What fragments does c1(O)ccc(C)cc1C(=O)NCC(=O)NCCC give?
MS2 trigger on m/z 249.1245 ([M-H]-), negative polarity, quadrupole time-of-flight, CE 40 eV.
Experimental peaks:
74.025 / 7%; 77.040 / 4%; 105.034 / 8%; 106.042 / 10%;
107.050 / 100%; 115.088 / 18%; 116.051 / 12%; 131.038 / 2%;
132.045 / 14%; 135.045 / 13%; 164.071 / 5%; 192.103 / 9%
